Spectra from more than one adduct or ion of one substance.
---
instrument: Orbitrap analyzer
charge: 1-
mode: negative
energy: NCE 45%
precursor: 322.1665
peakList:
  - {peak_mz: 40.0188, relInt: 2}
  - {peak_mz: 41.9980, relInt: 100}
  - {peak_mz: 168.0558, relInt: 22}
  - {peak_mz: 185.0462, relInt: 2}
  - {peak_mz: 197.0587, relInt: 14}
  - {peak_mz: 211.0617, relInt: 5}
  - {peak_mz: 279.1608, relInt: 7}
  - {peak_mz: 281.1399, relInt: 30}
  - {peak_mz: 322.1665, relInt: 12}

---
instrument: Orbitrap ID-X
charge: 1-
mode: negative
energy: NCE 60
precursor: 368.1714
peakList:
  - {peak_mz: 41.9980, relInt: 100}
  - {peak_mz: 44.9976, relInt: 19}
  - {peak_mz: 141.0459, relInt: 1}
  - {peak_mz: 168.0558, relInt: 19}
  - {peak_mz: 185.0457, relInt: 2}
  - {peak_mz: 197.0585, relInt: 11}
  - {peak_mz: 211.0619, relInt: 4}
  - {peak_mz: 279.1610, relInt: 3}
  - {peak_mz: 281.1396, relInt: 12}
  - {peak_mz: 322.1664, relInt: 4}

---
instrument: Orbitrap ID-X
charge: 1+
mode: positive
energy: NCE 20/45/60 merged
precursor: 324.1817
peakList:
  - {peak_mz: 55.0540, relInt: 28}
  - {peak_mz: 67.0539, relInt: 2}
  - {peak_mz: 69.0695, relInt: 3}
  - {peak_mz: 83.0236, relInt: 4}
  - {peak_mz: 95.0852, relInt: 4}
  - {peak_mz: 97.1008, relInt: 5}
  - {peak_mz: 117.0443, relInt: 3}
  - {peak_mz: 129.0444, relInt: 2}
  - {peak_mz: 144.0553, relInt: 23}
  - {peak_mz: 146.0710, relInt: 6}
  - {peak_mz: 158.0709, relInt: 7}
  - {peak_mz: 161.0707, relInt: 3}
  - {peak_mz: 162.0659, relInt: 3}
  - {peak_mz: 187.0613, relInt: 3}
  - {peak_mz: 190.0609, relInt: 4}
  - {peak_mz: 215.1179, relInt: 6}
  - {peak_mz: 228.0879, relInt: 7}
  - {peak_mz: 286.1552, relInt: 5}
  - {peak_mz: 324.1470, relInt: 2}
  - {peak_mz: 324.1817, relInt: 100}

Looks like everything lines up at 323.1738 from 322.1665 as [M-H]-; 323.1732 from 368.1714 as [M+HCOO]-; 323.1744 from 324.1817 as [M+H]+ neutral.
Q: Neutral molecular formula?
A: C18H21N5O
Q: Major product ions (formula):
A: from the [M+H]+ precursor, 228.0879 C11H10N5O+, 158.0709 C9H8N3+, 146.0710 C8H8N3+, 144.0553 C8H6N3+, 55.0540 C4H7+
Q: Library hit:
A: N-(CYCLOHEXYLMETHYL)-4-(5-METHYL-1,3,4-OXADIAZOL-2-YL)PHTHALAZIN-1-AMINE
Q: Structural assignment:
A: c1(NCC2CCCCC2)nnc(-c2nnc(C)o2)c2ccccc12
